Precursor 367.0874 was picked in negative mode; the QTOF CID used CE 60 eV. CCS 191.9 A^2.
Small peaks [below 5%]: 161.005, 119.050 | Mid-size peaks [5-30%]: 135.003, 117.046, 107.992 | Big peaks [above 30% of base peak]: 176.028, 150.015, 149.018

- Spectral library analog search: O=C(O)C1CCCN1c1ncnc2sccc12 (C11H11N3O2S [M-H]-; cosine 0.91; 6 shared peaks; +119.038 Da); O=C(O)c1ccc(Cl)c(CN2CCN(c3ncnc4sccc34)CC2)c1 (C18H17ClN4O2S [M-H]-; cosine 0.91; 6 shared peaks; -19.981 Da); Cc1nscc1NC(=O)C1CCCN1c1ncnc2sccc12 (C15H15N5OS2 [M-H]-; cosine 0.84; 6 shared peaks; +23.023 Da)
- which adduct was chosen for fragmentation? [M-H]-
- So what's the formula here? C18H16N4O3S
- For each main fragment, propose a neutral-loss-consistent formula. 176.028 C8H6N3S-, 150.015 C6H4N3S-, 149.018 C7H5N2S-, 135.003 C6H3N2S-
- What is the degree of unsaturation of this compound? 13
- Assigned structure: O=C(O)c1cccc(C(=O)N2CCN(c3ncnc4sccc34)CC2)c1
- Name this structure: 3-(4-{thieno[2,3-d]pyrimidin-4-yl}piperazine-1-carbonyl)benzoic acid
